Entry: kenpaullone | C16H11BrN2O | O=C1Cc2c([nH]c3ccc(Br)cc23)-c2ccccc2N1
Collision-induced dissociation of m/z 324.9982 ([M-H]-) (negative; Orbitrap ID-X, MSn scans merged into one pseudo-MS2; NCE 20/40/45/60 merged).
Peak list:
#1 41.998(8)
#2 78.919(63)
#3 294.986(12)
#4 297.002(4)
#5 324.997(100)
